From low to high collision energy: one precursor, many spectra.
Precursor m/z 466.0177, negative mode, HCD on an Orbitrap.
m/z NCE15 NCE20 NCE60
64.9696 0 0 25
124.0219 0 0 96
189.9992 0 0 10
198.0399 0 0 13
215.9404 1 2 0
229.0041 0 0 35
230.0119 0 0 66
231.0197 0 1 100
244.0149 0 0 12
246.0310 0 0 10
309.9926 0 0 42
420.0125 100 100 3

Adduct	[M+HCOO]-
Fragments	420.0125 C15H13F3N3O2S3-; 64.9696 HO2S-
Formula	C15H14F3N3O2S3
Smiles	Cc1sc(-c2cc(C(F)(F)F)[nH]n2)cc1S(=O)(=O)NCCc1cccs1
Name	2-METHYL-N-[2-(THIOPHEN-2-YL)ETHYL]-5-[5-(TRIFLUOROMETHYL)-1H-PYRAZOL-3-YL]THIOPHENE-3-SULFONAMIDE
